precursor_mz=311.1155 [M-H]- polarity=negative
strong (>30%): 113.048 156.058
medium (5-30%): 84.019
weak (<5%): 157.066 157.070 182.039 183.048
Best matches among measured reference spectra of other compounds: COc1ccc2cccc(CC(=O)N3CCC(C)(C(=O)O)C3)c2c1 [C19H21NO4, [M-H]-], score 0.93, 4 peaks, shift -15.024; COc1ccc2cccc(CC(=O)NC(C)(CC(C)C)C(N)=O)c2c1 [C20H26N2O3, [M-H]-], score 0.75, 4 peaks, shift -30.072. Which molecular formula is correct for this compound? C16H16N4O3. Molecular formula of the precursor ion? C16H15N4O3-. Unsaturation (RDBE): 11. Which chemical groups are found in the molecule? amide; methoxy; benzene ring. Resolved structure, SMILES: COc1ccc2cccc(CC(=O)NCc3n[nH]c(=O)[nH]3)c2c1. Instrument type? Bruker timsTOF Pro 2. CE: 60 eV. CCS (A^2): 173.0.
